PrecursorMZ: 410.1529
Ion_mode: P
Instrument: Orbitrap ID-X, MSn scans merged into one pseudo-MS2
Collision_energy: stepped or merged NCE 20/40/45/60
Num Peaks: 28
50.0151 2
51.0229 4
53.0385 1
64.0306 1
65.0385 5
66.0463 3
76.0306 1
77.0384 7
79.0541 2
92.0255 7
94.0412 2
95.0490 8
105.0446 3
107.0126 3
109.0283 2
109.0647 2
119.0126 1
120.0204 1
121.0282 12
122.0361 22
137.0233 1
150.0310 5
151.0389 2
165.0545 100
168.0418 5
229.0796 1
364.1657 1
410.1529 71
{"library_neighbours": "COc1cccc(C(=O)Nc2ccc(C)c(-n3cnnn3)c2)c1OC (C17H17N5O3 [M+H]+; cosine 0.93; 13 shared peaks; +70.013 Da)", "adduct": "[M+H]+", "candidate_formulas": "C22H23N3O3S (-1.0 ppm), C11H23ClF3N7O4 (+1.0 ppm), C10H23F3N7O5P (+1.4 ppm), C15H20FN9O2S (+2.8 ppm), C22H26ClF2NS (+3.3 ppm); 74 CHNOPSFCl formulas within 5 ppm", "formula": "C22H23N3O3S", "fragments": "165.0545 C9H9O3+, 122.0361 C7H6O2+, 121.0282 C7H5O2+, 95.0490 C6H7O+, 92.0255 C6H4O+", "smiles": "n1c2c(c(NC(=O)c3cccc(OC)c3OC)n1-c1cc(C)cc(C)c1)CSC2"}
